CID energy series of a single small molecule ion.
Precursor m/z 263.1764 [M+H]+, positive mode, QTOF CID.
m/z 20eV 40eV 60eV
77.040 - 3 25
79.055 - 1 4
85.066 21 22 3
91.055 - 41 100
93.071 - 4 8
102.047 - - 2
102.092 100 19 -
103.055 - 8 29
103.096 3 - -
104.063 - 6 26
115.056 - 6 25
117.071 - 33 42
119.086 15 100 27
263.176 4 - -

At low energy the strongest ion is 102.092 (C5H12NO+), but at high energy 91.055 (C7H7+) outgrows it.
FRAGMENTS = 119.086 C9H11+, 117.071 C9H9+, 115.056 C9H7+, 104.063 C8H8+, 103.055 C8H7+, 102.092 C5H12NO+, 91.055 C7H7+, 85.066 C5H9O+
FORMULA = C15H22N2O2
SMILES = C(=O)(NCc1ccccc1CC)NC1CCOCC1
